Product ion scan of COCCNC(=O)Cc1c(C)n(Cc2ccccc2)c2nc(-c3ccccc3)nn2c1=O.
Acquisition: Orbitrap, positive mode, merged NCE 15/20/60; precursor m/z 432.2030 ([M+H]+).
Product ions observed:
91.0538, 1.000 "C7H7+"
357.1341, 0.559 "C21H17N4O2+"
329.1392, 0.455 "C20H17N4O+"
432.2011, 0.050 "C24H26N5O3+"
65.0382, 0.020
